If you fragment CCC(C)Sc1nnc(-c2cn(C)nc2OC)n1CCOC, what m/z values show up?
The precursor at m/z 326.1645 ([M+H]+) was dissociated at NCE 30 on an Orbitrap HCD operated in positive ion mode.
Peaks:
strong (above 30% of base peak): m/z 270.1019 [C10H16N5O2S+]
medium (5-30%): m/z 326.1643 [C14H24N5O2S+]; 212.0600 [C7H10N5OS+]; 238.0755 [C9H12N5OS+]; 59.0489 [C3H7O+]
weak (below 5%): m/z 97.0643; 91.0537
